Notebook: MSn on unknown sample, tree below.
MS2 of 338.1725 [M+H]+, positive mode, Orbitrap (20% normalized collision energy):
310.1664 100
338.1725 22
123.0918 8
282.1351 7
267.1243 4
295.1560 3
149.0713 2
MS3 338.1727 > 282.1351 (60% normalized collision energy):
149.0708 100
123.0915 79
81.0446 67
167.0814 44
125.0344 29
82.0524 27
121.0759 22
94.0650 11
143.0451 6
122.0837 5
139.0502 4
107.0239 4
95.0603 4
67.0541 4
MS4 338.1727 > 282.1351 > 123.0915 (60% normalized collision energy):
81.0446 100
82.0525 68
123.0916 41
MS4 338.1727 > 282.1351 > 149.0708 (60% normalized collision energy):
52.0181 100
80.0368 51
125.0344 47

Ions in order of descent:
C17H20N7O+ -(C2H4N2)-> C15H16N5O+ -(C8H5N3O)-> C7H11N2+
C17H20N7O+ -(C2H4N2)-> C15H16N5O+ -(C7H7N3)-> C8H9N2O+
- Formula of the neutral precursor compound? C17H19N7O
- Annotated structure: CCn1nnnc1-c1cccc(NC(=O)c2cnc3n2CCCC3)c1
